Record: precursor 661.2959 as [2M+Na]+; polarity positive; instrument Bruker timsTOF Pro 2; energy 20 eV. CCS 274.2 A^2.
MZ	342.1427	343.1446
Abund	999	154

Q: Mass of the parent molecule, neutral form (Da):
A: 319.1532
Q: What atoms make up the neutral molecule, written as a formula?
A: C16H21N3O4
Q: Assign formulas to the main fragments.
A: 342.1427 C16H21N3NaO4+
Q: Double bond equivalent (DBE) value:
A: 8
